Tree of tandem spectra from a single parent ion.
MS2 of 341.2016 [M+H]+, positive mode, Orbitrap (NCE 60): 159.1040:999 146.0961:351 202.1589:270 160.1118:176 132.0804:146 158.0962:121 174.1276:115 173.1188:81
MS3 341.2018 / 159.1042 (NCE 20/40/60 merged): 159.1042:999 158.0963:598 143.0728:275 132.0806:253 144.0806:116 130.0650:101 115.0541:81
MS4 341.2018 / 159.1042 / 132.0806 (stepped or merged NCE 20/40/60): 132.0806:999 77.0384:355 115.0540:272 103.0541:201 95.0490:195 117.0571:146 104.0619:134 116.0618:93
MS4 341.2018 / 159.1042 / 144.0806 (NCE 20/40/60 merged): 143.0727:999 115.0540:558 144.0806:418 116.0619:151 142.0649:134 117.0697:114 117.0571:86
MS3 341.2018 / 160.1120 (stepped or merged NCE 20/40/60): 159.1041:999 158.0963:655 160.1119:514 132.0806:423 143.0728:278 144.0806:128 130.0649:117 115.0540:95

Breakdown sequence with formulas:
C21H26FN2O+, minus C10H13FNO gives C11H13N+, minus C2H3 gives C9H10N+
C21H26FN2O+, minus C10H13FNO gives C11H13N+, minus CH3 gives C10H10N+
C21H26FN2O+, minus C10H12FNO gives C11H14N+
Q: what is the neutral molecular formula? C21H25FN2O
Putative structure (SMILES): CCCN1CCCc2cc(CCNC(=O)c3ccccc3F)ccc21
